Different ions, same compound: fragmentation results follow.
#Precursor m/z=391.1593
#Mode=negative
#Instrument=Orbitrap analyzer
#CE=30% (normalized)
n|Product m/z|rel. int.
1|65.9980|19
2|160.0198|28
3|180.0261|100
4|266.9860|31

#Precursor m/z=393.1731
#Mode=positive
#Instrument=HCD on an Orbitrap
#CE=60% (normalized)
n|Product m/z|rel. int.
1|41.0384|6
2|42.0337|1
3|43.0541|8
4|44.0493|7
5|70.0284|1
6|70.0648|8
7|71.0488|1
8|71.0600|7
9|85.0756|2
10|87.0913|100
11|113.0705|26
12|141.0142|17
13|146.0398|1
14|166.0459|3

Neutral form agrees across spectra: 392.1666 from 391.1593 as [M-H]-, 392.1658 from 393.1731 as [M+H]+.
- Anyone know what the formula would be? C19H22F2N4O3
- Major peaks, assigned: from the [M+H]+ precursor, 113.0705 C5H9N2O+; 87.0913 C4H11N2+; 71.0600 C3H7N2+; 70.0648 C4H8N+; 43.0541 C3H7+
- Annotated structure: CC(C)C(=O)N1CCN(C(=O)NCc2cc(-c3ccc(F)cc3F)on2)CC1
